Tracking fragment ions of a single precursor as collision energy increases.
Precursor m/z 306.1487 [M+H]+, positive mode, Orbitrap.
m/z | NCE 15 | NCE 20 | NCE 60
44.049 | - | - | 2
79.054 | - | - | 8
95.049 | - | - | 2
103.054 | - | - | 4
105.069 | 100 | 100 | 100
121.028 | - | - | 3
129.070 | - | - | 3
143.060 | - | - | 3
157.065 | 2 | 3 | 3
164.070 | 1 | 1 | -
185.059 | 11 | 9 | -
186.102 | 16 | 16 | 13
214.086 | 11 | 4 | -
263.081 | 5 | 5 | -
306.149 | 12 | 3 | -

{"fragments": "214.086 C13H12NO2+, 185.059 C12H9O2+, 105.069 C8H9+", "formula": "C20H19NO2", "smiles": "Cc1ccc(CNC(=O)COc2cccc3ccccc23)cc1"}
